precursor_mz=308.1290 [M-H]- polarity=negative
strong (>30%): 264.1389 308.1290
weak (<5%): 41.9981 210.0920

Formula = C19H19NO3
Precursor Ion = C19H18NO3-
Fragments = 264.1389 C18H18NO-; 210.0920 C14H12NO-
Smiles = O=C(O)C1CCN(C(=O)C2CC2c2ccc3ccccc3c2)C1
Instrument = Orbitrap ID-X
Collision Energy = NCE 20%
